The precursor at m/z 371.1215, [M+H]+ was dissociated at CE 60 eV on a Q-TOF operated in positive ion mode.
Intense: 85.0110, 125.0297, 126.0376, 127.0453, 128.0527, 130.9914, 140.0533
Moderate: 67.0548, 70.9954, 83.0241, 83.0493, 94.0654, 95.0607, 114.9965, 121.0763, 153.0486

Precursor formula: C15H23N4O3S2+
What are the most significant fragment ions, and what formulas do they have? 140.0533 C7H10NS+, 130.9914 C3H3N2O2S+, 127.0453 C6H9NS+
What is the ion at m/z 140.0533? C7H10NS+
If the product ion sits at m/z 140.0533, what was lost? C8H13N3O3S
Based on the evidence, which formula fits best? C15H22N4O3S2
Substructures: sulfonamide; pyrazole; thiazole
SMILES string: CCc1nc(CCNS(=O)(=O)c2cnn(C3CCOCC3)c2)cs1
What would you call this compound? N-[2-(2-ethyl-1,3-thiazol-4-yl)ethyl]-1-(oxan-4-yl)-1H-pyrazole-4-sulfonamide
